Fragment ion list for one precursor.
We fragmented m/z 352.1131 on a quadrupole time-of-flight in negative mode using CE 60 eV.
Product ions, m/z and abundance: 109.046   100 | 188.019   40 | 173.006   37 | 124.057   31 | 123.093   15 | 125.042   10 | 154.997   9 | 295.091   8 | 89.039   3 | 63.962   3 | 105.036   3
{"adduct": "[M-H]-", "neutral_mass": "353.1209", "precursor_ion": "C16H19FN3O3S-", "fragments": "188.019 C7H7FNO2S-; 154.997 C7H4FOS-; 109.046 C7H6F-; 89.039 C7H5-", "formula": "C16H20FN3O3S", "rdbe": "8", "groups": "sulfonamide, benzene ring, aryl fluoride", "smiles": "N(C1CCC(Cc2nnc(C)o2)C1)S(=O)(=O)c1cc(F)ccc1C"}
